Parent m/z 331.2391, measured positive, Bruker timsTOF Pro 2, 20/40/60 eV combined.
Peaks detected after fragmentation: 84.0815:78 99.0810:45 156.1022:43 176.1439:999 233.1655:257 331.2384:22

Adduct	[M+H]+
Neutral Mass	330.2307
Precursor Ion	C20H31N2O2+
Fragments	233.1655 C14H21N2O+, 176.1439 C12H18N+, 84.0815 C5H10N+
Diagnostic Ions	84.0815 = tetrahydropyridinium (piperidine type)
Formula	C20H30N2O2
Rdbe	7
Groups	amide, benzene ring, piperidine
Smiles	Cc1ccccc1C1CCN(C(=O)CNC(=O)CC(C)(C)C)CC1
